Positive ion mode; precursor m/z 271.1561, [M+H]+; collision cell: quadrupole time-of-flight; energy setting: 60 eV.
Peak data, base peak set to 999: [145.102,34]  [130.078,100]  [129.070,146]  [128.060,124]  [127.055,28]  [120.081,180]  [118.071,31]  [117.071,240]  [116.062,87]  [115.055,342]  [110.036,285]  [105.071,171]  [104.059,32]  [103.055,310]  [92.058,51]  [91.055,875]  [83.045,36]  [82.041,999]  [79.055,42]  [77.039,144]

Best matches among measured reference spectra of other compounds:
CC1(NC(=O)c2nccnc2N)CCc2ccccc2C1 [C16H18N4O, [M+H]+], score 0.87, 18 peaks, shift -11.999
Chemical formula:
C15H18N4O
SMILES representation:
CC1CC(c2ccccc2)CN1C(=O)Cc1nc[nH]n1
